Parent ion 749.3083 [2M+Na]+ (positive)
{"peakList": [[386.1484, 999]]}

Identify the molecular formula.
C21H21N3O3
Instrument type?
Bruker timsTOF Pro 2
CE:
20 eV
CCS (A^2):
266.5
